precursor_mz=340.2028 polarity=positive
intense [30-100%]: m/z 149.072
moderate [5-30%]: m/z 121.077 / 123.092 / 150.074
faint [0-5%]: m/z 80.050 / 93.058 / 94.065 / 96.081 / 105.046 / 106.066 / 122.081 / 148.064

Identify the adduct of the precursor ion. [M+H]+. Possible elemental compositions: C18H30NO3P (-2.4 ppm), C20H25N3O2 (+2.5 ppm), C14H27F2N3O4 (-4.2 ppm); 29 CHNOPSFCl formulas within 10 ppm. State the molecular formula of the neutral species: C20H25N3O2. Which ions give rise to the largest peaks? 149.072 C8H9N2O+; 123.092 C7H11N2+; 121.077 C7H9N2+; 106.066 C7H8N+; 80.050 C5H6N+. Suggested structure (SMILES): Cc1ccc(NC(=O)NCC2CCCOC2c2ccccc2)c(C)n1. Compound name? 3-(2,6-dimethylpyridin-3-yl)-1-[(2-phenyloxan-3-yl)methyl]urea. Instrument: Bruker timsTOF Pro 2. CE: 60 eV. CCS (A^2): 184.1.
